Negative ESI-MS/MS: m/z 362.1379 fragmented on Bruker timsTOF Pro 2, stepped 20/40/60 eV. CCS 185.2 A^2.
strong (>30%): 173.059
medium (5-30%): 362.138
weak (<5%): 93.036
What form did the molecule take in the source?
[M-H]-
Formula:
C20H20F3NO2
Can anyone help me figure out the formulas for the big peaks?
173.059 C9H8F3-
Which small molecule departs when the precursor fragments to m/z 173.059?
C11H11NO2
Resolved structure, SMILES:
CC1COc2ccccc2C1NC(=O)Cc1cccc(CC(F)(F)F)c1
Compound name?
N-(3-methyl-3,4-dihydro-2H-1-benzopyran-4-yl)-2-[3-(2,2,2-trifluoroethyl)phenyl]acetamide
